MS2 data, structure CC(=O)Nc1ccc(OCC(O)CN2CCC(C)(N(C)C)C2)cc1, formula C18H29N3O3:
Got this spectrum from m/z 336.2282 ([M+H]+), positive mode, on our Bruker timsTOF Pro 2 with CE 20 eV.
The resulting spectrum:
124.052 5
196.125 7
213.152 14
237.124 4 C12H17N2O3+
291.171 95 C16H23N2O3+
308.196 2 C16H26N3O3+
336.229 100 C18H30N3O3+
